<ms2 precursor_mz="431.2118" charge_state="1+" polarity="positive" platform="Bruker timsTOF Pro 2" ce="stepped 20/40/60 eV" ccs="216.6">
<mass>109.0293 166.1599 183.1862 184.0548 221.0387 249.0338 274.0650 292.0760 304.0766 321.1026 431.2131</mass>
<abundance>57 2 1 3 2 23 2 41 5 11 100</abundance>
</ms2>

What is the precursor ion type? [M+H]+. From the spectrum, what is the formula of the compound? C22H30N4O3S. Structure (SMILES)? Cc1occc1C(=O)Nc1nc(CC(=O)NCCN2CC=C(C(C)(C)C)CC2)cs1.
